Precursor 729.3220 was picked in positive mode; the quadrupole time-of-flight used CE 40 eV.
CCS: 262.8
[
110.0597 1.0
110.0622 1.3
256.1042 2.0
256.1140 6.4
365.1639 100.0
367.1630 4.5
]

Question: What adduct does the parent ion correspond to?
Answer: [2M+H]+
Question: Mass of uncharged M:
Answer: 364.1569
Question: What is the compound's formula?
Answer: C17H24N4O3S
Question: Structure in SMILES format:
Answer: Cc1ccc(OC2CCN(S(=O)(=O)c3cn(CC(C)C)cn3)C2)cn1
